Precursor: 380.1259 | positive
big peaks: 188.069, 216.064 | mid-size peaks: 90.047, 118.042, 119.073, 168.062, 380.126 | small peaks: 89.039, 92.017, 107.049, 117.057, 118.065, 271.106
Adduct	[M+H]+
Neutral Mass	379.1177
Candidate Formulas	C18H22NO6P (+0.4 ppm), C15H20F3N3O3S (+2.3 ppm), C12H21N5O7S (+6.5 ppm), C23H22ClNS (+6.5 ppm), C14H26N3O3PS2 (+8.7 ppm); 122 CHNOPSFCl formulas within 10 ppm
Formula	C15H20F3N3O3S
Smiles	CN(C)S(=O)(=O)N(Cc1ccc(C(=O)NCC(F)(F)F)cc1)C1CC1
Name	4-{[cyclopropyl(dimethylsulfamoyl)amino]methyl}-N-(2,2,2-trifluoroethyl)benzamide
Instrument	Bruker timsTOF Pro 2
Collision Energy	20/40/60 eV combined
Ccs	180.2
